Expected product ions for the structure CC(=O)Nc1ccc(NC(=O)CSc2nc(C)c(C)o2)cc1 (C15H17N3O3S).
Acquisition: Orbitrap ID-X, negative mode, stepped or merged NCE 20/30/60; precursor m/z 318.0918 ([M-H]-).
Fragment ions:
57.975(37) [CNS-]
94.029(4) [C5H4NO-]
96.045(4) [C5H6NO-]
111.056(24)
126.011(8)
127.014(6)
128.017(58) [C5H6NOS-]
129.011(3)
131.048(5)
133.040(4) [C7H5N2O-]
149.071(10) [C8H9N2O-]
174.066(16)
175.050(5) [C9H7N2O2-]
175.087(25) [C10H11N2O-]
206.027(4) [C10H8NO2S-]
244.108(100)
282.009(7)
318.091(21) [C15H16N3O3S-]
